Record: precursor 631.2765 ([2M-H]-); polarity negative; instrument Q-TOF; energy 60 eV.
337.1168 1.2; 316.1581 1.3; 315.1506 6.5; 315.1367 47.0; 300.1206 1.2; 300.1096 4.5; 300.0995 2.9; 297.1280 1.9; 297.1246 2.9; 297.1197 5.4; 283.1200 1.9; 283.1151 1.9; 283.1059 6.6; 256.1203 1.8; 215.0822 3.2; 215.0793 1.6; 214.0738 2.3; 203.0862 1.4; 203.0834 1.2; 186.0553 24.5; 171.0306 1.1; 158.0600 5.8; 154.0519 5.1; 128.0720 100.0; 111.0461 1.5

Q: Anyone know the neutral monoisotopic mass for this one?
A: 316.1423
Q: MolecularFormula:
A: C17H20N2O4
Q: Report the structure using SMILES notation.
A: COc1ccc2[nH]cc(CC(=O)NC3CC(CC(=O)O)C3)c2c1
